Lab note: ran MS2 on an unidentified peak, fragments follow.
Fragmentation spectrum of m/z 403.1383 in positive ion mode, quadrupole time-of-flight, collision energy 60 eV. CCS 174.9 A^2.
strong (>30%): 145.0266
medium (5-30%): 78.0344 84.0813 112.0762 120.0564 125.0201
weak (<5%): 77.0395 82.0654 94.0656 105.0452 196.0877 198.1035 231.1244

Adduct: [M+H]+
Neutral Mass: 402.1304
Diagnostic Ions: 84.0813 = tetrahydropyridinium (piperidine type)
Formula: C20H17F3N4O2
Rdbe: 13
Smiles: O=C(Cc1cc(F)c(F)cc1F)N1CCC(c2nc(-c3ccccn3)no2)CC1
